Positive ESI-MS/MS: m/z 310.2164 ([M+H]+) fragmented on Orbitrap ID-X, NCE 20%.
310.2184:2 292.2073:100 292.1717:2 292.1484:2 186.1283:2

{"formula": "C21H27NO", "fragments": "292.2073 C21H26N+", "neutral_losses": "H2O (water) to 292.2073", "smiles": "c1c(C)cc(C)cc1C(O)(c1cc(C)cc(C)c1)C1CCCN1"}
